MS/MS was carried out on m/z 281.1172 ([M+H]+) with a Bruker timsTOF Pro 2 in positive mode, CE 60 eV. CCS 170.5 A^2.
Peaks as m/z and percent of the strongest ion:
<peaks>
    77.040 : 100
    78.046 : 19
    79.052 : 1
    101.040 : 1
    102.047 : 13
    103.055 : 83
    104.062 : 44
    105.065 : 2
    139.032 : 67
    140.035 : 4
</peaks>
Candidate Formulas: C18H16O3 (-0.1 ppm), C11H16N6OS (-2.5 ppm), C13H17ClN4O (+3.0 ppm), C8H17FN6O2S (-6.6 ppm), C11H21O6P (+8.4 ppm); 29 CHNOPSFCl formulas within 10 ppm
Formula: C13H17ClN4O
Fragments: 139.032 C8H8Cl+, 103.055 C8H7+, 77.040 C6H5+
Name: 5-({[(3-chloro-4-methylphenyl)methyl]amino}methyl)-N,N-dimethyl-1,2,4-oxadiazol-3-amine
Smiles: Cc1ccc(CNCc2nc(N(C)C)no2)cc1Cl
